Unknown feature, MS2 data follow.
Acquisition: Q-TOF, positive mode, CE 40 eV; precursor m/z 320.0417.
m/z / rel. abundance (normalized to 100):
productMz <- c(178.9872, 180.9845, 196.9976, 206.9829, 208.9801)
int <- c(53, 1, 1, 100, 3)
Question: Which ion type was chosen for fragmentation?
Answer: [M+H]+
Question: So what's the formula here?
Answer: C12H9ClF3N3O2
Question: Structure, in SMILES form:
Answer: CC(NC(=O)c1cc(Cl)cc(C(F)(F)F)c1)c1ncon1
